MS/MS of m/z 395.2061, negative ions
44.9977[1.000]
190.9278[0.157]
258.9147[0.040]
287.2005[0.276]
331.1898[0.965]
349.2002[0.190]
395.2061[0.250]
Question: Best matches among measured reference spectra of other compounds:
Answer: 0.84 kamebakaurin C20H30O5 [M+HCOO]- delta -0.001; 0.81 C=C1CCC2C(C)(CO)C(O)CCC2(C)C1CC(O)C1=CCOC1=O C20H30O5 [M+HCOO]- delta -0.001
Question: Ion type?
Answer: [M+HCOO]-
Question: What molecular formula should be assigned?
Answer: C20H30O5
Question: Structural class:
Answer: Lactones / Gamma butyrolactones
Question: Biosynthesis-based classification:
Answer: Terpenoids / Diterpenoids
Question: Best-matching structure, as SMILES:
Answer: C=C1CCC2C(C)(CO)C(O)CCC2(C)C1CC=C1C(=O)OCC1O
Question: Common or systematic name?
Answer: Andrographolide
Question: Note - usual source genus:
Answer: Andrographis
Question: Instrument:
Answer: Orbitrap ID-X
Question: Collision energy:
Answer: NCE 15
